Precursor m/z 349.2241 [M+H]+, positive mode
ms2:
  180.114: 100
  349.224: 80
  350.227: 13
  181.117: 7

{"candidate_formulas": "C18H28N4O3 (+2.0 ppm), C18H36O2S2 (+3.3 ppm), C11H25FN10O2 (+6.4 ppm), C18H31ClF2N2 (+7.0 ppm); 22 CHNOPSFCl formulas within 10 ppm", "formula": "C18H28N4O3", "precursor_ion": "C18H29N4O3+", "fragments": "180.114 C9H14N3O+", "smiles": "Cc1noc(C2CCN(CC(=O)N3CCOC4CCCCC43)CC2)n1", "name": "2-[4-(3-methyl-1,2,4-oxadiazol-5-yl)piperidin-1-yl]-1-(octahydro-2H-1,4-benzoxazin-4-yl)ethan-1-one", "instrument": "Bruker timsTOF Pro 2", "collision_energy": "20 eV", "ccs": "192.5"}
